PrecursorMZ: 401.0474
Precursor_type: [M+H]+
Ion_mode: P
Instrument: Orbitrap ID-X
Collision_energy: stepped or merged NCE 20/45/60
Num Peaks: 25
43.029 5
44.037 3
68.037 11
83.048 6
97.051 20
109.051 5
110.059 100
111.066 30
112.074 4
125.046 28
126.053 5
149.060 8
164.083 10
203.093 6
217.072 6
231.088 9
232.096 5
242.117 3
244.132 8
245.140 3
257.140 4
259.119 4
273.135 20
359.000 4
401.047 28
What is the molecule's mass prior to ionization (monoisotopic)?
400.0396
Parent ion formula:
C14H18IN4O2+
What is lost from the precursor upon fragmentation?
HI (hydrogen iodide) to 273.135
What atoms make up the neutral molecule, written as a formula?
C14H17IN4O2
Unsaturation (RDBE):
8
Elucidated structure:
COc1cc(C(C)C)c(Oc2cnc(N)nc2N)cc1I
